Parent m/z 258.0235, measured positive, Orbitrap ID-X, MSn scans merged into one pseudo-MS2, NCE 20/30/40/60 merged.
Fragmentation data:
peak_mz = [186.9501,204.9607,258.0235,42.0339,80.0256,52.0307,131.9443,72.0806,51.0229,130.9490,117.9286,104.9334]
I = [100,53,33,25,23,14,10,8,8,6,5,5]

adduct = [M+H]+
neutral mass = 257.0164
formula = C9H12BrN3O
rdbe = 5
smiles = Cc1[nH]nc(C(=O)N2CC(C)C2)c1Br
